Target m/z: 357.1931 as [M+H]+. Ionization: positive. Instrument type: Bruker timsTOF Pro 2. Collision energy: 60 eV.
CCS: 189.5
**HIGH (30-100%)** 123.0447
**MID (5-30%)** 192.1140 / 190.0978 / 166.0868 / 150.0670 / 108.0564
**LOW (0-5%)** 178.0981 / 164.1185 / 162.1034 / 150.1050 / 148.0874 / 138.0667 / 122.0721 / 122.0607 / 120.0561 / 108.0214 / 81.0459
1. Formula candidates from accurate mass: C12H30ClN6O2P (+0.5 ppm), C19H24N4O3 (+2.8 ppm), C15H28F3N2O2P (+5.0 ppm), C24H24N2O (-8.5 ppm), C17H23F3N4O (+9.6 ppm); 49 CHNOPSFCl formulas within 10 ppm
2. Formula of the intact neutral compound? C19H24N4O3
3. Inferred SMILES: CCc1ccc(C(=O)N2CCOC(c3ccnc(N4CCCC4)n3)C2)o1
